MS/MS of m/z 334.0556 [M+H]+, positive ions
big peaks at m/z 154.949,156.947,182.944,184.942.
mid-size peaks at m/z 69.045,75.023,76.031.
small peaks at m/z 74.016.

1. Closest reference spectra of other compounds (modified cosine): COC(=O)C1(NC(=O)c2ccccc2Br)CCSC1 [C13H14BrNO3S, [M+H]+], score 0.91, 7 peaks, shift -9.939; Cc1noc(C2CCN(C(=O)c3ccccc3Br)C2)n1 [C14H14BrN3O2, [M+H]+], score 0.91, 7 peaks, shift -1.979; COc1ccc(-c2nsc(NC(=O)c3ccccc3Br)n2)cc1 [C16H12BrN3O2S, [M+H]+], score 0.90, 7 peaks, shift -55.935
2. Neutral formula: C15H16BrN3O
3. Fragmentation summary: 182.944 C7H4BrO+; 154.949 C6H4Br+; 76.031 C6H4+; 75.023 C6H3+; 69.045 C3H5N2+
4. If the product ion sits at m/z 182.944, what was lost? C8H13N3
5. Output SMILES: O=C(NC1CCCC1n1ccnc1)c1ccc(Br)cc1
6. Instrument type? Bruker timsTOF Pro 2
7. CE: 60 eV
8. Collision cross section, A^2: 172.2
